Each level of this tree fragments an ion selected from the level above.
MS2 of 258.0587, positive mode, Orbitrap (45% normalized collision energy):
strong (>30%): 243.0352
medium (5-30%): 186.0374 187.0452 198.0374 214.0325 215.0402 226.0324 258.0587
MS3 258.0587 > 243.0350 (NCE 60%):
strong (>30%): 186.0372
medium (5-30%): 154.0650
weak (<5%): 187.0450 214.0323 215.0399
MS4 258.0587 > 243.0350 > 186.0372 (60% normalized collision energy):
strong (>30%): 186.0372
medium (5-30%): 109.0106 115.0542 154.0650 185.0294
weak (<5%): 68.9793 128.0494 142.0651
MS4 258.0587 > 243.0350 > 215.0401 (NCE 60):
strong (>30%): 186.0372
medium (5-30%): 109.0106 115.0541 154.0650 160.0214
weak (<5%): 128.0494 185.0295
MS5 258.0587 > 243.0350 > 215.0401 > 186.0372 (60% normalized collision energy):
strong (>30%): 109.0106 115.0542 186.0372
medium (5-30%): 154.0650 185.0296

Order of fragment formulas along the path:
C14H12NO2S+ -(CH3)-> C13H9NO2S+ -(CO)-> C12H9NOS+ -(CHO)-> C11H8NS+
{"adduct": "[M+H]+", "formula": "C14H11NO2S", "class": "Benzenoids > Phenols > Methoxyphenols", "smiles": "COc1cc(-c2nc3ccccc3s2)ccc1O"}
